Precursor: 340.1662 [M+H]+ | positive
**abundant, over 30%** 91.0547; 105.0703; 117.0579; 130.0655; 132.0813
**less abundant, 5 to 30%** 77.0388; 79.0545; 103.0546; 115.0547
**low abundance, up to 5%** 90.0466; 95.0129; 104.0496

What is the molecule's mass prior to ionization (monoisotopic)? 339.1583. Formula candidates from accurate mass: C19H21N3O3 (+1.9 ppm), C13H22N7O2P (+4.9 ppm), C17H18FN7 (-5.4 ppm), C14H27FNO5P (-6.4 ppm); 44 CHNOPSFCl formulas within 10 ppm. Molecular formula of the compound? C19H21N3O3. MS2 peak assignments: 132.0813 C9H10N+, 130.0655 C9H8N+, 117.0579 C8H7N+, 115.0547 C9H7+, 105.0703 C8H9+, 103.0546 C8H7+, 91.0547 C7H7+, 79.0545 C6H7+. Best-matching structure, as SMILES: CC1(C)COC(c2ccccc2)CN1Cc1nnc(-c2ccco2)o1. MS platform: Bruker timsTOF Pro 2. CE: 60 eV. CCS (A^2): 186.1.
